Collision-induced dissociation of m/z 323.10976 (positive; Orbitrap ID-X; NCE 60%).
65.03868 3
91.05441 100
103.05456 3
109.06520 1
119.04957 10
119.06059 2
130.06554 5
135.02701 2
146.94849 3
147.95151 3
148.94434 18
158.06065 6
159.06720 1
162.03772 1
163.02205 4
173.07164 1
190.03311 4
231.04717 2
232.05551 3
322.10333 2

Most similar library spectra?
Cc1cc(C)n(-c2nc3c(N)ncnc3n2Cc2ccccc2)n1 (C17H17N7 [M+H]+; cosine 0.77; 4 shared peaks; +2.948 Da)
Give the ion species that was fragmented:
[M]+
Neutral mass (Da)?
323.1092
Identify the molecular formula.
C18H17N3OS
Determine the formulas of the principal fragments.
119.04957 C8H7O+; 91.05441 C7H7+
Give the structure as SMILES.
Cc1ccc(C(=O)c2sc(NCc3ccccc3)nc2N)cc1
